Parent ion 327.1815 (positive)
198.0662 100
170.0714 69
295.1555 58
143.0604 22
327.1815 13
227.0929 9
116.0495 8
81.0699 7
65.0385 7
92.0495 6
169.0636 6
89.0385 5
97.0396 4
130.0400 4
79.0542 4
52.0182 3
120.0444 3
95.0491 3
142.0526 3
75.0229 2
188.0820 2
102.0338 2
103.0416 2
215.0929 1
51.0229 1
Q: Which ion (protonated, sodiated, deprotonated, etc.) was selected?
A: [M+H]+
Q: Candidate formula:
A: C18H22N4O2
Q: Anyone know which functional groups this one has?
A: amide; methoxy; aniline nitrogen; benzene ring; piperidine
Q: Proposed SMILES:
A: COC1(C)CCN(C(=O)c2cccc(Nc3cnccn3)c2)CC1
Q: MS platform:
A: Orbitrap ID-X, MSn scans merged into one pseudo-MS2
Q: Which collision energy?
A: merged NCE 15/20/30/40/60
